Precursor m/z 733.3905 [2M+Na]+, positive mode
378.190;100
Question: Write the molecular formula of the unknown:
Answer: C19H25N5O2
Question: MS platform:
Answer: Bruker timsTOF Pro 2
Question: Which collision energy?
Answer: 20/40/60 eV combined
Question: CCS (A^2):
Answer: 270.4
